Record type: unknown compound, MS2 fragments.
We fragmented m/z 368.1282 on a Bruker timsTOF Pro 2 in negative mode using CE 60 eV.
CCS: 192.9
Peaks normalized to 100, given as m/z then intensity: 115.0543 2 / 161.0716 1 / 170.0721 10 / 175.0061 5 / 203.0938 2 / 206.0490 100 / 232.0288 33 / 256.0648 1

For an [M-H]- ion, the uncharged species has mass 368.1282 + 1.0073 = 369.1355 Da.
89 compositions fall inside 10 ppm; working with C19H20ClN5O (-0.4 ppm; RDBE 12).
Main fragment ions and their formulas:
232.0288 C11H7ClN3O-, loss of C8H12N2
206.0490 C10H9ClN3-, loss of C9H10N2O
175.0061 C9H4ClN2-, loss of C10H15N3O
170.0721 C10H8N3-, loss of C9H11ClN2O
Final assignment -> N-[4-(4-chlorophenyl)-5-methyl-1H-pyrazol-3-yl]-3-methyl-5H,6H,7H,8H-imidazo[1,5-a]pyridine-7-carboxamide, C19H20ClN5O, Cc1[nH]nc(NC(=O)C2CCn3c(cnc3C)C2)c1-c1ccc(Cl)cc1
